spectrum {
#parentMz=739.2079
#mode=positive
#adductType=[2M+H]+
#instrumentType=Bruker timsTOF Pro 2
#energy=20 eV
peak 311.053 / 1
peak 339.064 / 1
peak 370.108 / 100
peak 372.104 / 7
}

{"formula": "C18H16ClN5O2", "name": "N-[2-chloro-5-(methylcarbamoyl)phenyl]-1-(3-methylphenyl)-1H-1,2,3-triazole-4-carboxamide", "smiles": "CNC(=O)c1ccc(Cl)c(NC(=O)c2cn(-c3cccc(C)c3)nn2)c1"}
